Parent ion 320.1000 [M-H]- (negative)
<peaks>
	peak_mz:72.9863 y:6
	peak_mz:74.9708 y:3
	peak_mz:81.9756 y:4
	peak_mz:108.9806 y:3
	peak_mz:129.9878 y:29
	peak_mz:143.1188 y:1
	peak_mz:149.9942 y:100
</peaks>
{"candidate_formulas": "C11H17F2N5O2S (+0.5 ppm), C13H24ClN3S2 (-8.5 ppm), C9H21ClFN3O6 (-9.4 ppm); 53 CHNOPSFCl formulas within 10 ppm", "formula": "C11H17F2N5O2S", "groups": "amide; urea", "smiles": "N(C(=O)Nc1nnc(C(F)F)s1)C(C)C(=O)NC(C)(C)C", "instrument": "Bruker timsTOF Pro 2", "collision_energy": "40 eV", "ccs": "170.8"}
